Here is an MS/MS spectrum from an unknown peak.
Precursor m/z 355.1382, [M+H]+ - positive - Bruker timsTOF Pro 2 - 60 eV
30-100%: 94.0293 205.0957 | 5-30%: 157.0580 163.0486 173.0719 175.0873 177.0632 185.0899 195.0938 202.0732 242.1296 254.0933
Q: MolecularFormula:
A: C16H17F3N4O2
Q: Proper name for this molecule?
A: 6-{3-[1-methyl-4-(trifluoromethyl)-1H-imidazol-2-yl]piperidine-1-carbonyl}-1,2-dihydropyridin-2-one
Q: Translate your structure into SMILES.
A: O=C(c1cccc(=O)[nH]1)N1CCCC(c2nc(C(F)(F)F)cn2C)C1
